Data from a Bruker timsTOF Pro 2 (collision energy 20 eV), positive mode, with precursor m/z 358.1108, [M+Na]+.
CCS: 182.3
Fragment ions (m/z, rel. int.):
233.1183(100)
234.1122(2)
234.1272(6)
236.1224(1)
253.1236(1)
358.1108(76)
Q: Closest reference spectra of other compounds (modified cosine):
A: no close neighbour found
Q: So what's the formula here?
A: C15H18FN5OS
Q: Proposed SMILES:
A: CN(CC1CC(F)CN1c1cccnn1)C(=O)Nc1ccsc1
